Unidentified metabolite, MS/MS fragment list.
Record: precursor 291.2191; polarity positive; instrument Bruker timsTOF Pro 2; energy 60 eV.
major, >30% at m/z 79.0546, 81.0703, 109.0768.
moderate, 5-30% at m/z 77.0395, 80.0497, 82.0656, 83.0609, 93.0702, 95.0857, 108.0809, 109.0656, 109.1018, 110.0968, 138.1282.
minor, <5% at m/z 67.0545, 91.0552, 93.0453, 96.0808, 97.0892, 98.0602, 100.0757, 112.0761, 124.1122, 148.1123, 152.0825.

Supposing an [M+H]+ ion, M works out to 291.2191 - 1.0073 = 290.2118 Da.
Candidate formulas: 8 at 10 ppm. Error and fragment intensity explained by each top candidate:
C13H27FN4O2 +0.1 ppm, 55%
C16H26N4O +4.0 ppm, 100%
C9H23FN10 +9.3 ppm, 90%
Annotation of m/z 109.0656 as C7H9O+ requires C16H26N4O; C9H23FN10 cannot supply it.
We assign C16H26N4O, which fits the MS/MS peaks best (+4.0 ppm; RDBE = 6).
Peak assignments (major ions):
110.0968 C7H12N+, loss of C9H15N3O
109.1018 C8H13+, loss of C8H14N4O
109.0768 C6H9N2+, loss of C10H18N2O
109.0656 C7H9O+, loss of C9H18N4
108.0809 C7H10N+, loss of C9H17N3O
82.0656 C5H8N+, loss of C11H19N3O
81.0703 C6H9+, loss of C10H18N4O
79.0546 C6H7+, loss of C10H20N4O
77.0395 C6H5+, loss of C10H22N4O
Substructures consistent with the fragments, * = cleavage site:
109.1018 *C(C)C1CCCCC1*
109.0768 *CCc1cnn(C)c1
81.0703 *C1CCCCC1*
79.0546 *C1CCCCC1*
The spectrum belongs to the C16H26N4O compound CC1CN(C(=O)NCCc2cnn(C)c2)C2CCCCC12.
